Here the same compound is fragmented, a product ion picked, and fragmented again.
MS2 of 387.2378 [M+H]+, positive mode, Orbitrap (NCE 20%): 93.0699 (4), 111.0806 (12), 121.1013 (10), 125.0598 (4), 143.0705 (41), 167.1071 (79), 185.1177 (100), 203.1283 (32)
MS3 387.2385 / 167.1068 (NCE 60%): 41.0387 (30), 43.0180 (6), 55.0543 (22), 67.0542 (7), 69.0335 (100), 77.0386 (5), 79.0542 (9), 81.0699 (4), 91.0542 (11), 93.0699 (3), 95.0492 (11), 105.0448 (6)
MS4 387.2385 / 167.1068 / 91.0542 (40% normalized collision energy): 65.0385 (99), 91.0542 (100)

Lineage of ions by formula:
C20H35O7+, minus C10H20O5 gives C10H15O2+, minus C3H8O2 gives C7H7+
{"formula": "C20H34O7", "name": "2-[5-[2-[2-[5-(2-hydroxypropyl)oxolan-2-yl]propanoyloxy]propyl]oxolan-2-yl]propanoic acid", "smiles": "CC(O)CC1CCC(C(C)C(=O)OC(C)CC2CCC(C(C)C(=O)O)O2)O1"}
